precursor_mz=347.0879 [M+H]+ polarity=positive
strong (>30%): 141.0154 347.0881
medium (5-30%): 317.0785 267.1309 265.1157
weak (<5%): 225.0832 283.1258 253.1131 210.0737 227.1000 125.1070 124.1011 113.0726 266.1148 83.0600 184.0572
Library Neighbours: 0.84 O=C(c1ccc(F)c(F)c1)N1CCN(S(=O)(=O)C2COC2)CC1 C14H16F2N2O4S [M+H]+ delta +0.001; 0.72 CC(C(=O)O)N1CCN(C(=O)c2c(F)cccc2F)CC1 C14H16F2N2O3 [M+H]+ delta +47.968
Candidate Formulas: C16H20ClFO3S (+0.2 ppm), C14H16F2N2O4S (+2.1 ppm), C14H20Cl2N4S (+5.9 ppm), C13H19F4O2PS (+7.7 ppm); 113 CHNOPSFCl formulas within 10 ppm
Formula: C14H16F2N2O4S
Fragments: 317.0785 C13H15F2N2O3S+; 225.0832 C11H11F2N2O+; 141.0154 C7H3F2O+
Smiles: O=C(c1c(F)cccc1F)N1CCN(S(=O)(=O)C2COC2)CC1
Instrument: Bruker timsTOF Pro 2
Collision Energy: 20 eV
Ccs: 175.0
